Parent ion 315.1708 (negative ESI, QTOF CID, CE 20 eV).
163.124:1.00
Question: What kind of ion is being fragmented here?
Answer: [M-H]-
Question: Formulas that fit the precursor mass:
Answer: C12H25N6O2P (+1.3 ppm), C18H24N2O3 (-1.9 ppm), C12H26F2N2O5 (-9.2 ppm), C16H21FN6 (-9.8 ppm); 25 CHNOPSFCl formulas within 10 ppm
Question: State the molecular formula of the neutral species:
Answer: C18H24N2O3
Question: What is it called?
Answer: 1-({4-[2-(dimethylamino)ethyl]phenyl}carbamoyl)cyclohex-3-ene-1-carboxylic acid
Question: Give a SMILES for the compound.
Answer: CN(C)CCc1ccc(NC(=O)C2(C(=O)O)CC=CCC2)cc1
